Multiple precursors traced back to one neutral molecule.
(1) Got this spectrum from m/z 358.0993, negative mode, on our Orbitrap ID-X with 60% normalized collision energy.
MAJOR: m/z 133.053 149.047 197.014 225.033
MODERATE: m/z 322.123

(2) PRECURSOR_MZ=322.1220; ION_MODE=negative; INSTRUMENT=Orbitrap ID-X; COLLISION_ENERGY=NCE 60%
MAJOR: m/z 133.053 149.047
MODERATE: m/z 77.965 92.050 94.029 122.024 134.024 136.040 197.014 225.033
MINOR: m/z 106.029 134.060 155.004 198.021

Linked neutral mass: 323.1299 from 358.0993 as [M+Cl]-, 323.1293 from 322.1220 as [M-H]-
1. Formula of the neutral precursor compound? C15H21N3O3S
2. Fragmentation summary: from the [M-H]- precursor, 225.033 C9H9N2O3S-, 197.014 C8H7NO3S-, 133.053 C8H7NO-, 92.050 C6H6N-, 77.965 NO2S-
3. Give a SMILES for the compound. O=S(=O)(c1ccc(NC(C)=O)cc1)N1CC(N2CCCC2)C1
